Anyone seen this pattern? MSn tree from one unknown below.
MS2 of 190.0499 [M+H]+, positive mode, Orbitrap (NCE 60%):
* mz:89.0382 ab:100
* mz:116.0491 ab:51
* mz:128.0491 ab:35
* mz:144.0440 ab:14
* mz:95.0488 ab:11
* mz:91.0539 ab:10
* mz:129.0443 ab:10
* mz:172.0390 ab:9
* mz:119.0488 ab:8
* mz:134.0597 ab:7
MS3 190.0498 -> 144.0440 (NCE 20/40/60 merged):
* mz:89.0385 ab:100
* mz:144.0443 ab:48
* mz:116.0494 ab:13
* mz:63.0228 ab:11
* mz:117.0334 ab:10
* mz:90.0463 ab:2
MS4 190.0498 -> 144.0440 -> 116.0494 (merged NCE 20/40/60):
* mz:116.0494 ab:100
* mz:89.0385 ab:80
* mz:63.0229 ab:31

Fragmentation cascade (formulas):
C10H8NO3+ -(CH2O2)-> C9H6NO+ -(CO)-> C8H6N+
FORMULA: C10H7NO3
SMILES: c12ccccc1c(=O)[nH]cc2C(=O)O
